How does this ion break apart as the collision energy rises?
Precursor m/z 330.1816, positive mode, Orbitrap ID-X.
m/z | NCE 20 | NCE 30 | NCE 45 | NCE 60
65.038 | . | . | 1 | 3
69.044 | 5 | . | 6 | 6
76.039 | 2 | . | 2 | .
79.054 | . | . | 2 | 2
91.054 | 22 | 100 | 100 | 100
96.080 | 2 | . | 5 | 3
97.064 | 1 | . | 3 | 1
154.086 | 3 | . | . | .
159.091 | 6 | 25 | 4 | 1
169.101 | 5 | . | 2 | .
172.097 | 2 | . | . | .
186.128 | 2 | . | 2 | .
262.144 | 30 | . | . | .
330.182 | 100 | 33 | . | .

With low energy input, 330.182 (C18H24N3O3+) is the prominent product ion; with high energy input, 91.054 (C7H7+) is.
adduct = [M+H]+
formula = C18H23N3O3
smiles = c1cccc(COCC(=O)NC2CC(Cn3ccnc3)CC2O)c1
